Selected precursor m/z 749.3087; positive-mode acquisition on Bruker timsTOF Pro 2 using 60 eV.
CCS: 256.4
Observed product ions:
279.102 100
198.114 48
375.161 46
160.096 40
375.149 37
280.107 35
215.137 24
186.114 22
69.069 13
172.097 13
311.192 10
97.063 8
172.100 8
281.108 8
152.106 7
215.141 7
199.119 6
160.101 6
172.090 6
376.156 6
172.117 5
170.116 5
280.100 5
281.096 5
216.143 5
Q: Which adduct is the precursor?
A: [2M+H]+
Q: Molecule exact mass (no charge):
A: 374.1512
Q: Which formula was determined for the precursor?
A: C32H53N4O12S2+
Q: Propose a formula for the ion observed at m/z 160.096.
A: C7H14NO3+
Q: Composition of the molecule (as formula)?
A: C16H26N2O6S
Q: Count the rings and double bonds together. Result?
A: 5
Q: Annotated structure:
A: O=C(O)C(O)C1CCCN(S(=O)(=O)C2CN(C(=O)C3CCCC3)C2)C1
